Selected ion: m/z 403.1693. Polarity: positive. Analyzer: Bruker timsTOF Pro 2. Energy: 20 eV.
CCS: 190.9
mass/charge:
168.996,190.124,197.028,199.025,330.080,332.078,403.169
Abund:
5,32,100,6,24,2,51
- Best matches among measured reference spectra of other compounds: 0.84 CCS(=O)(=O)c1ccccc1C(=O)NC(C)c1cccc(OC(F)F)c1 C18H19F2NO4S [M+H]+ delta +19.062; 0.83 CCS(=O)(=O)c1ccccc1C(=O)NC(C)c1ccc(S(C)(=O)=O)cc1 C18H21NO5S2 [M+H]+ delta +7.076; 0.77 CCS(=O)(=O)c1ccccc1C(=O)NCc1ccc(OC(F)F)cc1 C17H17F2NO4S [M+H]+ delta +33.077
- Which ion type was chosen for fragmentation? [M+H]+
- What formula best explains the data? C21H26N2O4S
- Precursor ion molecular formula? C21H27N2O4S+
- What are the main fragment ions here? 330.080 C17H16NO4S+; 197.028 C9H9O3S+; 190.124 C12H16NO+; 168.996 C7H5O3S+
- Which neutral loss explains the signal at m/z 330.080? C4H11N
- Translate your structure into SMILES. CCC(C)NC(=O)c1ccc(CNC(=O)c2ccccc2S(=O)(=O)CC)cc1
